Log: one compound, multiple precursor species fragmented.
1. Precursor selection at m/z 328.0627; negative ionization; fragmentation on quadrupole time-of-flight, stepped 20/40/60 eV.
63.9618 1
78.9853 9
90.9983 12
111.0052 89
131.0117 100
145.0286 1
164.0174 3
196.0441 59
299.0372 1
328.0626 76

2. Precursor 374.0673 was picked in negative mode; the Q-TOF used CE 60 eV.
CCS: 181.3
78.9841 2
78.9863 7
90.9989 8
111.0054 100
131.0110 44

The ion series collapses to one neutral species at 329.0700 from 328.0627 as [M-H]-, 329.0691 from 374.0673 as [M+HCOO]-.
Based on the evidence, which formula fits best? C15H14F3NO2S. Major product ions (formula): from the [M-H]- precursor, 196.0441 C9H10NO2S-, 131.0117 C6H2F3-, 111.0052 C6HF2-, 90.9983 C6F-, 78.9853 CH3O2S-. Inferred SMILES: Cc1ccc(NCc2cc(F)c(F)c(F)c2)cc1S(C)(=O)=O.
